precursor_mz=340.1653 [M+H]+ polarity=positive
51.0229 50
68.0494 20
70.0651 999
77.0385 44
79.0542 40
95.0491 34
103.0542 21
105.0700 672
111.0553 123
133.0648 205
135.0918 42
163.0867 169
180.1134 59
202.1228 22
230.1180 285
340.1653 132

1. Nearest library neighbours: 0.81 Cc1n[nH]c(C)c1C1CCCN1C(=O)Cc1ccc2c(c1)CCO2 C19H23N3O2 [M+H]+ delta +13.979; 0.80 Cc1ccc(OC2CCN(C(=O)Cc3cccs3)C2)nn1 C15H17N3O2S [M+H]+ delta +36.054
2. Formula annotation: C19H21N3O3
3. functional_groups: amide; benzene ring; pyrrolidine
4. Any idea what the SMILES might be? Cc1ccc(OC2CCN(C(=O)C3Cc4ccccc4CO3)C2)nn1
5. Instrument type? Orbitrap ID-X, MSn scans merged into one pseudo-MS2
6. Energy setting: stepped or merged NCE 20/30/40/60
